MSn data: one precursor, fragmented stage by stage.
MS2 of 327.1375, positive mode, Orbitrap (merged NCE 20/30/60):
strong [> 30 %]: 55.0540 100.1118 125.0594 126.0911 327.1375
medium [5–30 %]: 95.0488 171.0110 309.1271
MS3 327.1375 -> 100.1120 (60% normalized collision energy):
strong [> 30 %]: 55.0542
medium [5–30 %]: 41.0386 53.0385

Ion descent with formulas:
C15H23N2O4S+ -(C9H9NO4S)-> C6H14N+
Which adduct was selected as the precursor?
[M+H]+
Which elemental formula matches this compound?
C15H22N2O4S
Deduced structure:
COc1cccc(S(=O)(=O)NCC(=O)N2CCCCCC2)c1
